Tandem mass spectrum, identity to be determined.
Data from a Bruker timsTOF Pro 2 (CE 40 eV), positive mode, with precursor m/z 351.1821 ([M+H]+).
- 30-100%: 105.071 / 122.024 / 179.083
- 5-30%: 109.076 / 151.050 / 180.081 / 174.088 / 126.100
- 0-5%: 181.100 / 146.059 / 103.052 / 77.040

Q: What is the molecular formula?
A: C20H22N4O2
Q: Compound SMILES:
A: CC(Oc1ccc(C(=O)NCCCn2cccn2)cn1)c1ccccc1
Q: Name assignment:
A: 6-(1-phenylethoxy)-N-[3-(1H-pyrazol-1-yl)propyl]pyridine-3-carboxamide
